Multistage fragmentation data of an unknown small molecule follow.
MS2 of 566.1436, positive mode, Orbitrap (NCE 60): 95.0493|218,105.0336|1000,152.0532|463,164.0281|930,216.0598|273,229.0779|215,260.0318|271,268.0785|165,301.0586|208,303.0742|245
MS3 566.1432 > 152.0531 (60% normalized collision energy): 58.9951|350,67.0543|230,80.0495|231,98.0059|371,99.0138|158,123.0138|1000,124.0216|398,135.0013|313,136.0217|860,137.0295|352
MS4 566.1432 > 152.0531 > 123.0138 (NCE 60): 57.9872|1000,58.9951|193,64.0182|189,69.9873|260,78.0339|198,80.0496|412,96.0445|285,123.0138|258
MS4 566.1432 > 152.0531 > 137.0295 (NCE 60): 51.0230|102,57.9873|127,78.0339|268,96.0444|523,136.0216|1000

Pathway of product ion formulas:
C29H24N7O2S2+ -(C21H14N6O2S)-> C8H10NS+ -(C2H5)-> C6H5NS+
C29H24N7O2S2+ -(C21H14N6O2S)-> C8H10NS+ -(CH3)-> C7H7NS+
adduct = [M+H]+
formula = C29H23N7O2S2
smiles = O=C(c1ccccc1)c1ccc2nc(NC(=O)c3csc(C4CCN(c5ncnc6ccsc56)CC4)n3)[nH]c2c1
